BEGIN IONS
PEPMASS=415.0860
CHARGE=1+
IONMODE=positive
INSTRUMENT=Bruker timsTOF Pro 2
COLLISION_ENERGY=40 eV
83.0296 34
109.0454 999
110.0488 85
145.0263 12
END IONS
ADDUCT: [M+H]+
FORMULA: C17H14F4N4O2S
RDBE: 11
SMILES: Cc1c(NS(=O)(=O)c2cccc(C(F)(F)F)c2)nnn1Cc1ccccc1F
